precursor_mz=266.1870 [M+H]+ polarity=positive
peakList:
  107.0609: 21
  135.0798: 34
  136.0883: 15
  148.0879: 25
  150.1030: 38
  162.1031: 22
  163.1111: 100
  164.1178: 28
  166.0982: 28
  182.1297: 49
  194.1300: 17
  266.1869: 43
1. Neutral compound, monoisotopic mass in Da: 265.1790
2. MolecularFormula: C14H23N3O2
3. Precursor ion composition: C14H24N3O2+
4. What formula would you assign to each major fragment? 182.1297 C9H16N3O+; 166.0982 C8H12N3O+; 162.1031 C9H12N3+; 150.1030 C8H12N3+; 148.0879 C8H10N3+
5. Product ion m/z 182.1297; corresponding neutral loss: C5H8O
6. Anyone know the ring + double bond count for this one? 5
7. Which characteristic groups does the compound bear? methoxy; pyrimidine
8. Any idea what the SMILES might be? CCN(CC1CCCO1)c1cc(C)nc(COC)n1
9. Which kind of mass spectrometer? Bruker timsTOF Pro 2
10. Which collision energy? 40 eV
11. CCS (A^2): 165.3
